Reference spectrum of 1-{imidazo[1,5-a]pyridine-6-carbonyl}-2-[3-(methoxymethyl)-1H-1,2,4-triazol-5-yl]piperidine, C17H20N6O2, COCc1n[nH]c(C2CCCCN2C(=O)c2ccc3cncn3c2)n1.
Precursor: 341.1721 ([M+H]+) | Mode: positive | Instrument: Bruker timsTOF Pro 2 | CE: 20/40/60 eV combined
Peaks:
s, >30%:
341.173 [C17H21N6O2+]
m, 5-30%:
92.050 [C6H6N+], 117.045 [C7H5N2+], 145.040 [C8H5N2O+], 147.056 [C8H7N2O+], 228.113 [C13H14N3O+], 255.124
w, <5%:
135.092 [C8H11N2+]
Ion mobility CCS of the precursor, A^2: 188.3
